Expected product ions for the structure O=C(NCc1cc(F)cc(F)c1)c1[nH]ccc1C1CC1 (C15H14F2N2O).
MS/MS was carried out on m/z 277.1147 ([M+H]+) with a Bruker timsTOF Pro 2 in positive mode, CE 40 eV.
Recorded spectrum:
77.0392,11  79.0549,15
80.0503,10  93.0576,7[C6H7N+]
101.0205,4  106.0659,53
107.0306,6  108.0454,3[C6H6NO+]
108.0812,7[C7H10N+]  127.0363,100[C7H5F2+]
134.0604,3[C8H8NO+]  135.0561,10[C7H7N2O+]
